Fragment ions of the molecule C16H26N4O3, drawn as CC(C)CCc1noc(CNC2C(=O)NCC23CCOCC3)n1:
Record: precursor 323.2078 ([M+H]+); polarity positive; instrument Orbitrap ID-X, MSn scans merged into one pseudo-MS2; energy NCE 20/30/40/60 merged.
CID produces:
323.208   122 [C16H27N4O3+], 183.113   999 [C9H15N2O2+], 126.091   392 [C7H12NO+], 113.107   629 [C6H13N2+], 108.081   407 [C7H10N+], 96.081   111 [C6H10N+], 93.057   96 [C6H7N+], 69.070   74 [C5H9+]
